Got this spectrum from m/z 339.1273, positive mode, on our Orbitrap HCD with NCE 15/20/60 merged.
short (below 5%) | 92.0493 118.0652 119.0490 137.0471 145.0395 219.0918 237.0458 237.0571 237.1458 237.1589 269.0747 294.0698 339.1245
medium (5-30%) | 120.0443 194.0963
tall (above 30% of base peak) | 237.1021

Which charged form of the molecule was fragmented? [M+H]+
How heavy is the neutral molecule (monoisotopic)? 338.1201
What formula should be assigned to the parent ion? C18H19N4OS+
Annotated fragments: 237.1021 C15H13N2O+, 219.0918 C15H11N2+, 145.0395 C8H5N2O+
How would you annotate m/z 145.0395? C8H5N2O+
What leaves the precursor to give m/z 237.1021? C3H6N2S
Provide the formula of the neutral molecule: C18H18N4OS
IHD? 12
Functional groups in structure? benzene ring, pyrimidine
Canonical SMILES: CCNC(=S)Nn1c(-c2ccc(C)cc2)nc2ccccc2c1=O
